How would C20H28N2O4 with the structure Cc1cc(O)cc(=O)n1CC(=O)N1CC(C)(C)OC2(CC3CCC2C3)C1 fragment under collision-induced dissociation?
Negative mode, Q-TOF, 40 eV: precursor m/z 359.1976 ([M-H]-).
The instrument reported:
msms = [
    (164.035, 100, "C8H6NO3-"),
    (136.041, 25, "C7H6NO2-"),
    (359.197, 19, "C20H27N2O4-"),
    (120.046, 11, "C7H6NO-"),
    (96.045, 4, "C5H6NO-"),
    (92.050, 3, "C6H6N-"),
    (149.012, 2, "C7H3NO3-")
]
Collision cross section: 186.6
